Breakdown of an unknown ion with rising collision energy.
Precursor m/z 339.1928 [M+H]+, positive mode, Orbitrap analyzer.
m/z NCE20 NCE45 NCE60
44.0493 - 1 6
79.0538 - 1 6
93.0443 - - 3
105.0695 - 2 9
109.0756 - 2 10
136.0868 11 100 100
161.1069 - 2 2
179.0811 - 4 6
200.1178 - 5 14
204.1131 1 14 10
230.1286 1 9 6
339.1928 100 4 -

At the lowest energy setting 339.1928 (C18H23N6O+) is the base peak; at the highest, 136.0868 (C7H10N3+) is.
Peak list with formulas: 204.1131 C11H14N3O+, 200.1178 C12H14N3+, 136.0868 C7H10N3+
Suggest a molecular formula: C18H22N6O
Top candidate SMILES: Cc1cncnc1N1CCN(C(=O)c2cc3c(nn2)CCCC3)CC1
